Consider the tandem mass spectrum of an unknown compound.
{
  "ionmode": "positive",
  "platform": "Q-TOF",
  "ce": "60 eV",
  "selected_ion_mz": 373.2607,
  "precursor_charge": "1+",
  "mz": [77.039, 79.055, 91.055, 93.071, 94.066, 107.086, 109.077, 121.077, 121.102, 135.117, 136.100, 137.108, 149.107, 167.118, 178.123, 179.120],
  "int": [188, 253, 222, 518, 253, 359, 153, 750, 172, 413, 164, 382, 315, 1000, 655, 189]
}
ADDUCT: [M+H]+
FORMULA: C21H32N4O2
SMILES: CCn1nccc1C1OCCC1CNC(=O)N1CC2C3CCC(C3)C2(C)C1
